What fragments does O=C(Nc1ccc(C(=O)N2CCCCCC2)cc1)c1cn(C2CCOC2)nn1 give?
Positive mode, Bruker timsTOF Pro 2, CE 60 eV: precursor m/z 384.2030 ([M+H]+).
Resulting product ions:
Major: 120.045, 130.031, 146.024
Moderate: 90.035, 92.050, 102.035, 118.029, 121.029, 131.061, 132.045, 159.056, 245.130
